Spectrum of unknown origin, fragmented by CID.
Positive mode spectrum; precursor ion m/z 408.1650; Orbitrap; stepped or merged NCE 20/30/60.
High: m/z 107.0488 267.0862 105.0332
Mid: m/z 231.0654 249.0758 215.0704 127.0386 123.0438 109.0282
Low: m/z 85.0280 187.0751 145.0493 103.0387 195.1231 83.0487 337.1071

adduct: [M+NH4]+
neutral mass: 390.1315
precursor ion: C20H26NO8+
fragments: 267.0862 C13H15O6+; 249.0758 C13H13O5+; 231.0654 C13H11O4+; 107.0488 C7H7O+; 105.0332 C7H5O+
diagnostic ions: 105.0332 = benzoyl
formula: C20H22O8
rdbe: 10
class: Organooxygen compounds / Carbohydrates and carbohydrate conjugates
np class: Shikimates and Phenylpropanoids; Phenolic acids (C6-C1)
groups: ester, alcohol, glycoside, benzene ring
smiles: C(=O)(OCC1OC(Oc2ccccc2CO)C(O)C(O)C1O)c1ccccc1
name: Populin
